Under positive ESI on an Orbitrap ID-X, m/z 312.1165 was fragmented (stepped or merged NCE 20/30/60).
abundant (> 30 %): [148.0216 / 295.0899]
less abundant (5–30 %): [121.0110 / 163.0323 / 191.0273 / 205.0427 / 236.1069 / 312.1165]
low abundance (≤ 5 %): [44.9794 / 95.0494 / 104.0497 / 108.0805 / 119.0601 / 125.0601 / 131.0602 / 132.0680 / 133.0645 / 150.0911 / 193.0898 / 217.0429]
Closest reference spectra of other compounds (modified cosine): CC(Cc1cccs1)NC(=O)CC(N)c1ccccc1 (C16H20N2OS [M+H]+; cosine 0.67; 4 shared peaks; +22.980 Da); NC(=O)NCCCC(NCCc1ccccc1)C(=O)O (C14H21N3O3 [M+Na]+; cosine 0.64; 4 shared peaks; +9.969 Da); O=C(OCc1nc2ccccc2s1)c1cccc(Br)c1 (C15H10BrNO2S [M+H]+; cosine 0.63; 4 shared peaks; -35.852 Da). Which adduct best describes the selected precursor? [M+H]+. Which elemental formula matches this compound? C17H17N3OS. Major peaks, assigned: 295.0899 C17H15N2OS+, 236.1069 C16H14NO+, 217.0429 C11H9N2OS+, 205.0427 C10H9N2OS+, 191.0273 C9H7N2OS+, 163.0323 C8H7N2S+, 148.0216 C8H6NS+, 132.0680 C8H8N2+. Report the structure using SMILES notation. COc1cccc(C2=NN(C(N)=S)C(c3ccccc3)C2)c1. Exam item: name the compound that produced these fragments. 3-(3-methoxyphenyl)-5-phenyl-4,5-dihydro-1H-pyrazole-1-carbothioamide.
